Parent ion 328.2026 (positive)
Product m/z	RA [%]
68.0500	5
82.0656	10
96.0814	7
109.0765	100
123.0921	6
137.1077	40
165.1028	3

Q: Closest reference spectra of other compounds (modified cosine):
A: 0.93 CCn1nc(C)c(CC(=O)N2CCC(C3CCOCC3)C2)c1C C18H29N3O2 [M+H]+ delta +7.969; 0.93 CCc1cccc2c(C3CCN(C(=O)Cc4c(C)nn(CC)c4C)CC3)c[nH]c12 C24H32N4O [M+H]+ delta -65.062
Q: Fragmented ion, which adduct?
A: [M+H]+
Q: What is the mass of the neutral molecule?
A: 327.1947
Q: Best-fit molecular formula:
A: C19H25N3O2
Q: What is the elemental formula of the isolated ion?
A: C19H26N3O2+
Q: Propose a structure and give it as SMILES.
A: CCn1nc(C)c(CC(=O)N2Cc3ccccc3OCC2C)c1C
Q: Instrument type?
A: Bruker timsTOF Pro 2
Q: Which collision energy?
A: 60 eV
Q: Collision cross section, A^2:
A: 180.6
